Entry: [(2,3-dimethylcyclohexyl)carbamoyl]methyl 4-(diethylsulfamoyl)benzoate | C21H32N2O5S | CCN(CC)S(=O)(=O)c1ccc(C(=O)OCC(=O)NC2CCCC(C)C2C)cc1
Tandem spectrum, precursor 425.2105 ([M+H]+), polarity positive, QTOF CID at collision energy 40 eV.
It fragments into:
242.067	66
240.070	999	C11H14NO3S+
176.108	503	C11H14NO+
120.048	130	C4H10NOS+
105.034	397	C7H5O+
92.017	44	C2H6NOS+
77.039	57	C6H5+
69.070	20	C5H9+
CCS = 217.3
